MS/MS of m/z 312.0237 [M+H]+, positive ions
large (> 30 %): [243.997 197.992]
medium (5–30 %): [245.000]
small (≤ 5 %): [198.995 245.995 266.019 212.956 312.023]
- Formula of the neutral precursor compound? C13H14BrNO3
- Best-matching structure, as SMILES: O=C(O)C(c1cccc(Br)c1)N(C)C(=O)C1CC1
- Instrument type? Bruker timsTOF Pro 2
- CE: 20 eV
- CCS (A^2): 161.1
